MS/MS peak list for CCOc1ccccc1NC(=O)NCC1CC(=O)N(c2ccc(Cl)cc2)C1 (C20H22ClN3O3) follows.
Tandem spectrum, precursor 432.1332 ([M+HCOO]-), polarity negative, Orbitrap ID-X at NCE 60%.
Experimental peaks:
tall [over 30%]: [44.9977, 107.0370, 108.0449 [C6H6NO-]]
medium [5 to 30%]: [41.9980 [CNO-], 126.0109, 166.0420, 223.0634 [C11H12ClN2O-]]
short [up to 5%]: [136.0761]
